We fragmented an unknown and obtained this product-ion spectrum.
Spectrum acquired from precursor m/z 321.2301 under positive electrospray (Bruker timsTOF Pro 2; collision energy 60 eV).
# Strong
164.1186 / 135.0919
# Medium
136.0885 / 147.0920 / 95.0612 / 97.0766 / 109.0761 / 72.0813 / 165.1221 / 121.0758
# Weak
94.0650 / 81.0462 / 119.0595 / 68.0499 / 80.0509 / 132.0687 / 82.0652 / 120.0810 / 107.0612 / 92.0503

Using [M+H]+, the arithmetic 321.2301 - 1.0073 gives 320.2228 Da for M.
Candidates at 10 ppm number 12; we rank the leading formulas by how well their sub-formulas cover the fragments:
C17H28N4O2 +5.0 ppm, 93%
C22H28N2 -7.6 ppm, 47%
C10H25FN10O +9.8 ppm, 38%
C14H29FN4O3 +1.4 ppm, 26%
C12H26F2N8 -6.3 ppm, 25%
The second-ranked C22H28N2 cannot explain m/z 164.1186, whereas C17H28N4O2 assigns it as C9H14N3+.
Fragment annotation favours C17H28N4O2, with a +5.0 ppm error and RDBE of 6.
Here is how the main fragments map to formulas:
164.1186 C9H14N3+, loss of C8H15NO2
147.0920 C9H11N2+, loss of C8H18N2O2
136.0885 C7H10N3+, loss of C10H19NO2
135.0919 C8H11N2+, loss of C9H18N2O2
121.0758 C7H9N2+, loss of C10H20N2O2
109.0761 C6H9N2+, loss of C11H20N2O2
95.0612 C5H7N2+, loss of C12H22N2O2
94.0650 C6H8N+, loss of C11H21N3O2
72.0813 C4H10N+, loss of C13H19N3O2
Verdict: 3-methoxy-1-(3-{4-[(pyrrolidin-1-yl)methyl]-1H-pyrazol-5-yl}piperidin-1-yl)propan-1-one, formula C17H28N4O2, SMILES COCCC(=O)N1CCCC(c2[nH]ncc2CN2CCCC2)C1.
